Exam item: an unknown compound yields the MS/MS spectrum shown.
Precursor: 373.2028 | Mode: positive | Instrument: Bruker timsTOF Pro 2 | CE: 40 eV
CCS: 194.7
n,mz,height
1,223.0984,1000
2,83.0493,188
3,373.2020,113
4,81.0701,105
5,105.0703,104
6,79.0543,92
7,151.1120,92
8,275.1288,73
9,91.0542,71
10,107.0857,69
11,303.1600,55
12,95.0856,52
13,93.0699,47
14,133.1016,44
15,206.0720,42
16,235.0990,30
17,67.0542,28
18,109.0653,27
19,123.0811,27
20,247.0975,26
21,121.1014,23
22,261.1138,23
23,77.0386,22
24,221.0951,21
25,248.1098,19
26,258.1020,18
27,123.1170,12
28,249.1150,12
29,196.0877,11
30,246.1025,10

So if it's [M+H]+, the molecule itself is 373.2028 - 1.0073 = 372.1955 Da.
Neutral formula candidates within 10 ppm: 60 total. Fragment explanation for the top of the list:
C20H33FOS2 -0.4 ppm, 95%
C23H24N4O +1.4 ppm, 99%
C19H29FO6 +1.9 ppm, 91%
Most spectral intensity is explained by C23H24N4O; it sits at +1.4 ppm with RDBE 14.
Sub-formulas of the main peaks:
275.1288 C17H15N4+, loss of C6H10O
223.0984 C13H11N4+, loss of C10H14O
151.1120 C10H15O+, loss of C13H10N4
105.0703 C8H9+, loss of C15H16N4O
83.0493 C5H7O+, loss of C18H18N4
81.0701 C6H9+, loss of C17H16N4O
79.0543 C6H7+, loss of C17H18N4O
Structural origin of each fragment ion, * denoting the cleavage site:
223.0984 *Nc1nc(-c2cccnc2)nc2ccccc12
151.1120 *C1C2CCOC2C12CCCC2
Solution: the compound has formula C23H24N4O and SMILES N(c1nc(-c2cccnc2)nc2ccccc12)C1C2CCOC2C12CCCC2.
